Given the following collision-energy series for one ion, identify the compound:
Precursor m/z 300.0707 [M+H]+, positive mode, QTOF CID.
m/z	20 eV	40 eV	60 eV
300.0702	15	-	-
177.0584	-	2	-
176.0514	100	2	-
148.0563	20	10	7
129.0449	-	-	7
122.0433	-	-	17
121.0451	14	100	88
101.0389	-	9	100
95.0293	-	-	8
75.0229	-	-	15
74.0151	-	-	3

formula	C13H14FNO4S
smiles	COCCS(=O)(=O)Cc1coc(-c2ccc(F)cc2)n1
